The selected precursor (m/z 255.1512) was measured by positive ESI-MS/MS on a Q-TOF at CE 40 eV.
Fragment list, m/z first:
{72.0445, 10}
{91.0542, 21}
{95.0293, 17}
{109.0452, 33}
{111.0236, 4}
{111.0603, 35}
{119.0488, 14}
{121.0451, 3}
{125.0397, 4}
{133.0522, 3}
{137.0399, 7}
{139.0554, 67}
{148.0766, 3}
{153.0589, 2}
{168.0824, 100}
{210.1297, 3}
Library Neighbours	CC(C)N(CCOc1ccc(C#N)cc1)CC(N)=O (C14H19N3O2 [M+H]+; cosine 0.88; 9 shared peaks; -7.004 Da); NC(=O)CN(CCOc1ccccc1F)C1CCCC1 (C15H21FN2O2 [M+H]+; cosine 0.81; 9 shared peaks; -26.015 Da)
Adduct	[M+H]+
Formula	C13H19FN2O2
Fragments	168.0824 C9H11FNO+, 139.0554 C8H8FO+, 119.0488 C8H7O+, 111.0603 C7H8F+, 109.0452 C7H6F+, 95.0293 C6H4F+, 91.0542 C7H7+, 72.0445 C3H6NO+
Diagnostic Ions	109.0452 = fluorobenzyl
Groups	amide, tertiary amine, benzene ring, aryl fluoride
Smiles	C(CN(CC(N)=O)C(C)C)Oc1ccc(F)cc1
